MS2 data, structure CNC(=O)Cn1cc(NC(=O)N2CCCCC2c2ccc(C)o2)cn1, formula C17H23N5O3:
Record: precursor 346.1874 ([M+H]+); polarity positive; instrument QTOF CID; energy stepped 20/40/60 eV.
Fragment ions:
79.054; 5 | 82.063; 6 | 84.079; 3 | 91.055; 4 | 95.048; 20 | 105.066; 3 | 122.032; 4 | 122.037; 7 | 131.088; 8 | 149.096; 100 | 151.097; 3 | 155.093; 3 | 155.105; 3 | 166.126; 6 | 181.070; 4 | 181.077; 4 | 198.093; 6 | 198.100; 21.
CCS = 200.0
